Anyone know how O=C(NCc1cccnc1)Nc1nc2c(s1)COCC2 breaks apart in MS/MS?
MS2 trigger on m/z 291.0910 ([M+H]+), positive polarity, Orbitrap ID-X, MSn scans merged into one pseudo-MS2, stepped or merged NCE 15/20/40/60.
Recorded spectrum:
135.0552 999 C7H7N2O+
157.0430 869 C6H9N2OS+
127.0324 835 C5H7N2S+
93.0572 600 C6H7N+
291.0912 219 C13H15N4O2S+
100.0215 126 C4H6NS+
68.0494 104
59.9902 98
